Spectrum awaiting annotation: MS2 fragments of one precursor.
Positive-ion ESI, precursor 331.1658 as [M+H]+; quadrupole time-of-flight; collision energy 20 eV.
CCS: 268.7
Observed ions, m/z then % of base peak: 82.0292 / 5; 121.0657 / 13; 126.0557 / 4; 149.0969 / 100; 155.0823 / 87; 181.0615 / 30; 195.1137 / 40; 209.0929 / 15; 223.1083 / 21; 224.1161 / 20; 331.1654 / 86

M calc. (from [M+H]+): 331.1658 - 1.0073 = 330.1585 Da
Neutral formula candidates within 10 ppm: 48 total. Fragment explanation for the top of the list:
C18H22N2O4 +1.7 ppm, 100%
C15H23FN2O5 -1.7 ppm, 100%
C12H23N6O3P +4.8 ppm, 100%
C11H19FN8O3 +6.4 ppm, 100%
Tied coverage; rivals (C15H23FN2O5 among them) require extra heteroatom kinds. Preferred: C18H22N2O4, +1.7 ppm, RDBE 9.
Taking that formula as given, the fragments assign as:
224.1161 C11H16N2O3+, loss of C7H7O
223.1083 C11H15N2O3+, loss of C7H8O
209.0929 C10H13N2O3+, loss of C8H10O
195.1137 C10H15N2O2+, loss of C8H8O2
181.0615 C8H9N2O3+, loss of C10H14O
155.0823 C7H11N2O2+, loss of C11H12O2
149.0969 C10H13O+, loss of C8H10N2O3
121.0657 C8H9O+, loss of C10H14N2O3
82.0292 C4H4NO+, loss of C14H19NO3
Fragment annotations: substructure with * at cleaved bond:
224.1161 *C(CC)C(=O)N1CC(c2cc(CO)on2)C1
223.1083 *C(CC)C(=O)N1CC(c2cc(CO)on2)C1
195.1137 *c1cc(C2CN(C(=O)C(*)CC)C2)no1
181.0615 *C(=O)N1CC(c2cc(CO)on2)C1
Correct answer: CCC(Oc1cccc(C)c1)C(=O)N1CC(c2cc(CO)on2)C1 with formula C18H22N2O4
